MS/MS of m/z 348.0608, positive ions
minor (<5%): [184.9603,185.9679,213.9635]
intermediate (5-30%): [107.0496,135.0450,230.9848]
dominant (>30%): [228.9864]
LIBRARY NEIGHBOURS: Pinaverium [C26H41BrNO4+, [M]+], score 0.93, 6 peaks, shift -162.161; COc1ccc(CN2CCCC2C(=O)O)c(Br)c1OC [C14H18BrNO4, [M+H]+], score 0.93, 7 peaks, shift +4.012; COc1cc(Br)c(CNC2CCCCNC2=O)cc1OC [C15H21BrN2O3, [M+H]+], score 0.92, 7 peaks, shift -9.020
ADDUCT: [M+H]+
FORMULA: C14H19BrFNO3
FRAGMENTS: 228.9864 C9H10BrO2+, 185.9679 C7H7BrO+, 107.0496 C7H7O+
DIAGNOSTIC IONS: 107.0496 = hydroxybenzyl
GROUPS: alcohol, methoxy, tertiary amine, benzene ring, pyrrolidine, aryl bromide
SMILES: COc1ccc(CN2CC(F)CC2CO)c(Br)c1OC
INSTRUMENT: Bruker timsTOF Pro 2
COLLISION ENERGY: 40 eV
CCS: 165.5
